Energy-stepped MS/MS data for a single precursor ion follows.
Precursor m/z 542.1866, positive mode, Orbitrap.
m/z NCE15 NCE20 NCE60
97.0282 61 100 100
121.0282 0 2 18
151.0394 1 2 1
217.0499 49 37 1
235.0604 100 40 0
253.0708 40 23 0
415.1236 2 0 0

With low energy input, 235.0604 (C12H11O5+) is the prominent product ion; with high energy input, 97.0282 (C5H5O2+) is.
1. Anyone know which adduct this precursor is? [M+NH4]+
2. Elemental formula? C24H28O13
3. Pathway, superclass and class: Terpenoids > Meroterpenoids > Meromonoterpenoids
4. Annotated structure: C1(CO)OC(Oc2ccc(O)cc2)C(OC2OCC(O)(COC(=O)c3ccc(O)cc3)C2O)C(O)C1O
5. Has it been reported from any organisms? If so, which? Myrsine seguinii
